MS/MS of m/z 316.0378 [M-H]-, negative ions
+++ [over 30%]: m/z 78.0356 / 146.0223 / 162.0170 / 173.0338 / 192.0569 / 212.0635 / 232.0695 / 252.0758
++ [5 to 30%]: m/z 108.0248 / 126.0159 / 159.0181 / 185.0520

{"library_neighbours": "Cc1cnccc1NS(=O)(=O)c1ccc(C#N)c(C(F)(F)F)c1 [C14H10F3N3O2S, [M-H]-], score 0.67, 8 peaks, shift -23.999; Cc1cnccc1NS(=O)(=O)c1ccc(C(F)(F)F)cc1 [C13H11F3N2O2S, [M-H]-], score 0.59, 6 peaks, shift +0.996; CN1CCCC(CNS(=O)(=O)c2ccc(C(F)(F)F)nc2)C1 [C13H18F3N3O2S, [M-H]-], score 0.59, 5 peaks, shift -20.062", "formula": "C12H10F3N3O2S", "smiles": "O=S(=O)(NCc1cccnc1)c1ccc(C(F)(F)F)cn1", "instrument": "Bruker timsTOF Pro 2", "collision_energy": "40 eV", "ccs": "165.2"}
